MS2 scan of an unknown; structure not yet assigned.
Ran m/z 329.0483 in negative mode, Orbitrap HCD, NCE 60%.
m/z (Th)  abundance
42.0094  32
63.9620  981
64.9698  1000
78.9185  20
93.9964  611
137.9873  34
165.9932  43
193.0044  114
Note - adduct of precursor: [M-H]-. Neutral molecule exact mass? 330.0553. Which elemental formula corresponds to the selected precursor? C12H14ClN4O3S-. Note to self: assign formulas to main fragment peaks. 193.0044 C8H4ClN3O-; 93.9964 CH4NO2S-; 64.9698 HO2S-; 63.9620 O2S-. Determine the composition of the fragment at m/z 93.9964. CH4NO2S-. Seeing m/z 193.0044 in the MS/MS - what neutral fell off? C4H10NO2S. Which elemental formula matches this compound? C12H15ClN4O3S. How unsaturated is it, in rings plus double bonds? 7. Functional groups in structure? methoxy, sulfonamide, benzene ring, aryl chloride. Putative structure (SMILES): c1(-c2ccc(OC)cc2Cl)cn(CCS(=O)(=O)NC)nn1.
